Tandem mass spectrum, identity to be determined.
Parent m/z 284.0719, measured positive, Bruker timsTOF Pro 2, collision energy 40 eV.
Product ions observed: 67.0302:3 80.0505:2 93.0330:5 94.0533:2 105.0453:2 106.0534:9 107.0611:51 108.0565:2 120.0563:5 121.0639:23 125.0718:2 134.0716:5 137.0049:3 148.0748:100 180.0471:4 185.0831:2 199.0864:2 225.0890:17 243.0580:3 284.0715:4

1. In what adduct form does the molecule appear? [M+H]+
2. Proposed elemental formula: C12H9N7S
3. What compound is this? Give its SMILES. Cc1cc(C)n2nc(Sc3nccnc3C#N)nc2n1
